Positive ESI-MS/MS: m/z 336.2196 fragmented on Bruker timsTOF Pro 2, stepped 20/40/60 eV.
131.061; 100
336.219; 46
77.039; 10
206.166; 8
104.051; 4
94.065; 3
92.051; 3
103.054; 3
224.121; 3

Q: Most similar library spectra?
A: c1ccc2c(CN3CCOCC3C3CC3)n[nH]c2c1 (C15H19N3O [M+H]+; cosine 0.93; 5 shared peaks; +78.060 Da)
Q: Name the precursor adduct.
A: [M+H]+
Q: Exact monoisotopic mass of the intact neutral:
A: 335.2110
Q: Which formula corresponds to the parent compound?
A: C20H25N5
Q: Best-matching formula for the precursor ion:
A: C20H26N5+
Q: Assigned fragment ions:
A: 206.166 C12H20N3+, 131.061 C8H7N2+, 77.039 C6H5+
Q: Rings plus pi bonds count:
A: 11
Q: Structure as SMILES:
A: CN(Cc1cccnc1)CC1CCN(Cc2cccc3cn[nH]c23)C1
Q: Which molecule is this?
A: ({1-[(1H-indazol-7-yl)methyl]pyrrolidin-3-yl}methyl)(methyl)[(pyridin-3-yl)methyl]amine
